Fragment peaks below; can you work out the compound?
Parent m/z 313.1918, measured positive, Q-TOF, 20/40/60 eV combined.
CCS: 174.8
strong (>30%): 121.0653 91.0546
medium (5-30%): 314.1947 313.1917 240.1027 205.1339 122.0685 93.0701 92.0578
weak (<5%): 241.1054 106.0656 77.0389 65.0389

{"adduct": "[M+H]+", "formula": "C19H24N2O2", "smiles": "C(C)N(CC)C(=O)c1cccc(NCc2ccccc2OC)c1"}
